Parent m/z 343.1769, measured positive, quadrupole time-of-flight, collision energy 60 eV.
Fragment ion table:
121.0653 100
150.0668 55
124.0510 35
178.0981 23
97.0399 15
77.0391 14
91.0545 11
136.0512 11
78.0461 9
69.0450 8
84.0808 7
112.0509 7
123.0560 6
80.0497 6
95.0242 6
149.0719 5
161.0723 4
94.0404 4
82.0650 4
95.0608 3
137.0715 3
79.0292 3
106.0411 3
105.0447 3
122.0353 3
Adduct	[M+H]+
Formula	C18H22N4O3
Smiles	COc1ccc(CC(=O)NC2CCCN(c3ncc[nH]c3=O)C2)cc1
